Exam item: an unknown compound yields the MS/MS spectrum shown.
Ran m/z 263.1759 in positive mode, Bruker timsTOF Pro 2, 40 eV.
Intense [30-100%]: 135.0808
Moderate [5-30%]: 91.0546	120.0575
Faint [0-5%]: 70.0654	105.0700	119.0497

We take [M+H]+, so the intact neutral weighs 263.1759 - 1.0073 = 262.1686 Da.
7 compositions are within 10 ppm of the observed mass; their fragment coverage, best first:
C15H22N2O2 +1.9 ppm, 100%
C10H23ClN6 +5.2 ppm, 89%
C8H19FN8O +7.8 ppm, 86%
C8H22N8S -0.7 ppm, 1%
C12H23FN2O3 -2.5 ppm, 1%
Best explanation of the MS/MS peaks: C15H22N2O2 (+1.9 ppm, RDBE 6).
Working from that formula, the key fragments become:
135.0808 C9H11O+, loss of C6H12N2O
120.0575 C8H8O+, loss of C7H15N2O
119.0497 C8H7O+, loss of C7H16N2O
105.0700 C8H9+, loss of C7H14N2O2
91.0546 C7H7+, loss of C8H16N2O2; benzyl/tropylium
Matched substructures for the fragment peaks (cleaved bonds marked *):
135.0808 *Cc1ccc(OC)c(C)c1
120.0575 *c1ccc(OC)c(C)c1
119.0497 *c1ccc(OC)c(C)c1
105.0700 *Cc1ccc(*)c(C)c1
Which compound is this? (2S)-N-[(4-methoxy-3-methylphenyl)methyl]-N-methylpyrrolidine-2-carboxamide, C15H22N2O2, SMILES COc1ccc(CN(C)C(=O)C2CCCN2)cc1C.
Alternative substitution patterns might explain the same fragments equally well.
